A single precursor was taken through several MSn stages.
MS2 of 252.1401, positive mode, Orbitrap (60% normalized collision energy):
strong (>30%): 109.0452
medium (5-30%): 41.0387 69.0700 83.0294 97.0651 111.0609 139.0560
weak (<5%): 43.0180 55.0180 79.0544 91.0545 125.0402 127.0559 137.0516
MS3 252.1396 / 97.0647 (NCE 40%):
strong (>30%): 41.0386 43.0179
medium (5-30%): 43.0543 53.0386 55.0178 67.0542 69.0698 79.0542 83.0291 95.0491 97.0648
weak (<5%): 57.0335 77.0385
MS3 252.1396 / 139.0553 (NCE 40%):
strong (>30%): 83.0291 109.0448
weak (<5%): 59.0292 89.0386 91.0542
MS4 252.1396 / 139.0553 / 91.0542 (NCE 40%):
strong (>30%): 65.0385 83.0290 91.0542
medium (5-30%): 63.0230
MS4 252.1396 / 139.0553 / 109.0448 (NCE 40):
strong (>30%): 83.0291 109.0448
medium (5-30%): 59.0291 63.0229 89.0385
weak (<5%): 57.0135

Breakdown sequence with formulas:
C14H19FNO2+, minus C8H10FNO gives C6H9O+
C14H19FNO2+, minus C6H11NO gives C8H8FO+, minus CHFO gives C7H7+
C14H19FNO2+, minus C6H11NO gives C8H8FO+, minus CH2O gives C7H6F+
ADDUCT	[M+H]+
FORMULA	C14H18FNO2
SMILES	COc1ccc(F)cc1CNC(=O)C1CC1(C)C
